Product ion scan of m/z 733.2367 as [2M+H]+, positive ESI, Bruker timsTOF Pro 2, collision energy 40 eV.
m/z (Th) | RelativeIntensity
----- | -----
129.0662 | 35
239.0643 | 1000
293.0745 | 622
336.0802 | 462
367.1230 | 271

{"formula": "C19H18N4O2S", "fragments": "336.0802 C18H14N3O2S+; 293.0745 C17H13N2OS+; 239.0643 C14H11N2S+; 129.0662 C5H9N2O2+", "groups": "amide; imide; urea; thioether; benzene ring", "smiles": "CNC(=O)NC(=O)CCSc1nnc(-c2ccccc2)c2ccccc12"}
